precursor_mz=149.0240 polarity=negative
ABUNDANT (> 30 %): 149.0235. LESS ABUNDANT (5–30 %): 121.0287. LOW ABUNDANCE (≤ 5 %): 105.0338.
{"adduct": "[M-H]-", "candidate_formulas": "C6H8F2S (-1.3 ppm), C8H6O3 (-2.8 ppm), C3H7ClN4O (+2.9 ppm)", "formula": "C8H6O3", "class": "Benzenoids > Benzene and substituted derivatives", "smiles": "c1ccccc1C(=O)C(=O)O", "name": "Benzoylformic acid", "instrument": "Orbitrap ID-X", "collision_energy": "NCE 15%"}
